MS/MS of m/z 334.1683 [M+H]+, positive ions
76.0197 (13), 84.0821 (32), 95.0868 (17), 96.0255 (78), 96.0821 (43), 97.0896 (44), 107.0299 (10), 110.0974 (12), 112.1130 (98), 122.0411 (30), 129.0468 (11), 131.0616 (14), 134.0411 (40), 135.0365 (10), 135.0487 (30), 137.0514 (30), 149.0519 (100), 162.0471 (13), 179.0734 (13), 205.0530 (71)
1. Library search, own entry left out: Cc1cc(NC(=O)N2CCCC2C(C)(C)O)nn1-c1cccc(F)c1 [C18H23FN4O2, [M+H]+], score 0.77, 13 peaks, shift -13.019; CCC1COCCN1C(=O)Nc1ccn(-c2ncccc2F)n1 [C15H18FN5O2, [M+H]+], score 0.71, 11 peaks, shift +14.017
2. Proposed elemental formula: C16H20FN5O2
3. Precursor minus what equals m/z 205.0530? C7H15NO
4. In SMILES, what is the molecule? c1cn(-c2ncccc2F)nc1NC(=O)N1CCCC1C(C)(C)O
5. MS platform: Bruker timsTOF Pro 2
6. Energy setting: 60 eV
7. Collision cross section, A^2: 177.0
